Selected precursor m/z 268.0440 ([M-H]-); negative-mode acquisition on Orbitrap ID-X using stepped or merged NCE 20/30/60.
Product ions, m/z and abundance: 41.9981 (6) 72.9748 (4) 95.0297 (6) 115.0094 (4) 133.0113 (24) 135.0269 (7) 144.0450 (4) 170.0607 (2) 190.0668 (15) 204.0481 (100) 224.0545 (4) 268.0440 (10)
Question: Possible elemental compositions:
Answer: C10H14F3NS2 (-2.6 ppm), C12H12FNO3S (-3.4 ppm), C10H6F3N5O (-4.3 ppm), C12H9F2NO4 (+4.9 ppm); 15 CHNOPSFCl formulas within 5 ppm
Question: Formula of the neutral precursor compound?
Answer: C12H12FNO3S
Question: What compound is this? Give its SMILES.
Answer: O=C(O)C1CSC(Cc2ccccc2F)C(=O)N1
